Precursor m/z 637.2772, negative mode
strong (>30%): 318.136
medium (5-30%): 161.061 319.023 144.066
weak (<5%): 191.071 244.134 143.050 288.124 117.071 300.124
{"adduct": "[2M-H]-", "formula": "C17H21NO5", "precursor_ion": "C34H41N2O10-", "fragments": "318.136 C17H20NO5-; 191.071 C11H11O3-; 161.061 C10H9O2-; 144.066 C6H10NO3-", "groups": "carboxylic acid; amide; benzene ring; morpholine", "smiles": "O=C(O)CC1CN(C(=O)CC2OCCc3ccccc32)CCO1", "name": "2-{4-[2-(3,4-dihydro-1H-2-benzopyran-1-yl)acetyl]morpholin-2-yl}acetic acid", "instrument": "Bruker timsTOF Pro 2", "collision_energy": "20/40/60 eV combined", "ccs": "236.0"}
